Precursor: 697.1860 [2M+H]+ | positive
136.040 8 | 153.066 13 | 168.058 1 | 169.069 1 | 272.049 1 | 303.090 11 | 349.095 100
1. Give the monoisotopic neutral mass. 348.0877
2. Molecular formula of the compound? C17H17ClN2O4
3. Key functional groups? carboxylic acid, amide, benzene ring, pyridine, aryl chloride
4. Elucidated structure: CCC(NC(=O)c1ccc(=O)n(C)c1)(C(=O)O)c1ccc(Cl)cc1
5. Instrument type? Bruker timsTOF Pro 2
6. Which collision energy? stepped 20/40/60 eV
7. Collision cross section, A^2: 289.3
